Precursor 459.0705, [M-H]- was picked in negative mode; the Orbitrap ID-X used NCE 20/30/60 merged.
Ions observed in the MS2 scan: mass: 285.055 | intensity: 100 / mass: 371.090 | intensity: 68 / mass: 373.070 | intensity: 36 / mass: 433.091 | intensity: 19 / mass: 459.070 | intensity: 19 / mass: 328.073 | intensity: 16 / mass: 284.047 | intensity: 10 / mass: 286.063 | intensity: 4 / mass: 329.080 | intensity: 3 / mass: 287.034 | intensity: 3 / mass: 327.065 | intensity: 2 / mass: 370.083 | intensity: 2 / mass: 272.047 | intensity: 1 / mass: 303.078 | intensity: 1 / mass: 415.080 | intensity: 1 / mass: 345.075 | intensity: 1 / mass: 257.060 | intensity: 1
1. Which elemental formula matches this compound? C25H16O9
2. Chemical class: Benzopyrans / 1-benzopyrans
3. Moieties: carboxylic acid; ester; lactone; benzene ring
4. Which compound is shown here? 5-Carboxyfluorescein diacetate
5. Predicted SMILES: CC(=O)Oc1ccc2c(c1)Oc1cc(OC(C)=O)ccc1C21OC(=O)c2cc(C(=O)O)ccc21
